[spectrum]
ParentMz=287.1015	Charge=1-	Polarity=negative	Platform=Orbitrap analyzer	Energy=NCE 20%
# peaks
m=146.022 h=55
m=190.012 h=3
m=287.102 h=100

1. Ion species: [M-H]-
2. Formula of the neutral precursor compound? C13H15F3N2O2
3. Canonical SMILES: O=C(NCC1CCCOC1)c1ccc(C(F)(F)F)nc1
